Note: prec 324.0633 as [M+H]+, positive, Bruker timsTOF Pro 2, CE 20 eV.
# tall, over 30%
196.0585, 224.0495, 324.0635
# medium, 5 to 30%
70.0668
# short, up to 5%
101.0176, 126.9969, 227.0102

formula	C11H12F3N3O3S
smiles	O=C(Nc1nccs1)C1CCCN1C(=O)OCC(F)(F)F
name	2,2,2-trifluoroethyl 2-[(1,3-thiazol-2-yl)carbamoyl]pyrrolidine-1-carboxylate
